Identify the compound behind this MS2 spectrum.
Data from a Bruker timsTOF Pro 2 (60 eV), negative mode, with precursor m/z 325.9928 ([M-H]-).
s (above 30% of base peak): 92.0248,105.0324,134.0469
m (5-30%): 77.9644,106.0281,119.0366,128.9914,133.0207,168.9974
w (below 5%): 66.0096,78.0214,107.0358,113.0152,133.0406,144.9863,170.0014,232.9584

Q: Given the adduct [M-H]-, what is the neutral mass? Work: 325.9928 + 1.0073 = 327.0001 Da.
Of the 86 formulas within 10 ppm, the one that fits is C11H7ClFN5O2S (+2.4 ppm, RDBE 10).
Peak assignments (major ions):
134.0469 C5H4N5-, loss of C6H2ClFO2S
128.9914 C6H3ClF-, loss of C5H3N5O2S
119.0366 C5H3N4-, loss of C6H3ClFNO2S
77.9644 NO2S-, loss of C11H6ClFN4
Annotation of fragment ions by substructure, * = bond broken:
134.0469 *Nc1nc2ncccn2n1
128.9914 *c1cc(F)ccc1Cl
119.0366 *c1nc2ncccn2n1
77.9644 *NS(*)(=O)=O
The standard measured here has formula C11H7ClFN5O2S and structure O=S(=O)(Nc1nc2ncccn2n1)c1cc(F)ccc1Cl.
